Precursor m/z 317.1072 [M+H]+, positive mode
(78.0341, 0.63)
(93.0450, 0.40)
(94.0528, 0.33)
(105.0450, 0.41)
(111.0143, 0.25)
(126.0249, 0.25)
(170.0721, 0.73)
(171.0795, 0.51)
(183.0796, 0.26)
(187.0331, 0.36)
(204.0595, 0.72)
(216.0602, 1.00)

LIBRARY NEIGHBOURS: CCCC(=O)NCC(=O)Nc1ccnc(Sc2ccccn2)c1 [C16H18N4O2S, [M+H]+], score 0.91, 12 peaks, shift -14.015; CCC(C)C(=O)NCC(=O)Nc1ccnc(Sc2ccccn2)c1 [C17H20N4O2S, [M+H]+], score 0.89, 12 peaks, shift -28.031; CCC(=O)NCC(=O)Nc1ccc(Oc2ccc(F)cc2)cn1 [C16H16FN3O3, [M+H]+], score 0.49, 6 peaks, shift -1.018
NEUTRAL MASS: 316.0994
FORMULA: C15H16N4O2S
FRAGMENTS: 216.0602 C11H10N3S+; 204.0595 C10H10N3S+; 78.0341 C5H4N+
SMILES: CCC(=O)NCC(=O)Nc1ccnc(Sc2ccccn2)c1
INSTRUMENT: Bruker timsTOF Pro 2
COLLISION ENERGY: 60 eV
CCS: 176.0
